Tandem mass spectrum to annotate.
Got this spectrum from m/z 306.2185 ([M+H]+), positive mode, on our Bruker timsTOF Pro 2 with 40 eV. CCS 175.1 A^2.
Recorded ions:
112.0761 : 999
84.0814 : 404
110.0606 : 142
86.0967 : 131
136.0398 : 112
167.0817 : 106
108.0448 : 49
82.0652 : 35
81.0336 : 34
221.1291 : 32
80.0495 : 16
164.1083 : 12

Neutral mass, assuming [M+H]+: 306.2185 - 1.0073 = 305.2112 Da.
Of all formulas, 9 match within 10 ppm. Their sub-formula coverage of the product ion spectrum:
C14H28FN3O3 -0.8 ppm, 76%
C15H32NO3P -2.5 ppm, 76%
C17H27N3O2 +2.9 ppm, 94%
C10H24FN9O +8.0 ppm, 85%
Result: C17H27N3O2 explains the most MS/MS signal at +2.9 ppm, RDBE 6.
Main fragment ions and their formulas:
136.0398 C7H6NO2+, loss of C10H22N2
112.0761 C6H10NO+, loss of C11H18N2O
110.0606 C6H8NO+, loss of C11H20N2O
86.0967 C5H12N+, loss of C12H16N2O2
84.0814 C5H10N+, loss of C12H18N2O2; tetrahydropyridinium (piperidine type)
Fragment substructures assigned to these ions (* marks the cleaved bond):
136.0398 *C(=O)NCC(*)c1ccco1
112.0761 *C(=O)N(C)C1CCC1
110.0606 *C(=O)N(C)C1CCC1
Verdict: CN(C(=O)NCC(c1ccco1)N1CCCCC1)C1CCC1 (formula C17H27N3O2).
